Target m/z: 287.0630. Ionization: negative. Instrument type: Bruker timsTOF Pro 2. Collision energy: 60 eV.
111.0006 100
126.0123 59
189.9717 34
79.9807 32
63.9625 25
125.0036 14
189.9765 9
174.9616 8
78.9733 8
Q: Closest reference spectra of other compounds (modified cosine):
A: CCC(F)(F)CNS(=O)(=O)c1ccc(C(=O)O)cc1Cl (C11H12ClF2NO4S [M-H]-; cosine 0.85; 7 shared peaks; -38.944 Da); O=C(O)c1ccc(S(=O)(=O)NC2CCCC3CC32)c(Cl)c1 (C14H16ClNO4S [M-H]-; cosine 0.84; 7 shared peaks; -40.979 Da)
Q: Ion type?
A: [M-H]-
Q: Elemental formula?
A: C12H17ClN2O2S
Q: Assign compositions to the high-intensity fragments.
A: 174.9616 C6H4ClO2S-; 111.0006 C6H4Cl-; 79.9807 H2NO2S-; 78.9733 HNO2S-; 63.9625 O2S-
Q: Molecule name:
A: N-[(1R,2R)-2-aminocyclohexyl]-4-chlorobenzene-1-sulfonamide
Q: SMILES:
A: C1CCCC(N)C1NS(=O)(=O)c1ccc(Cl)cc1
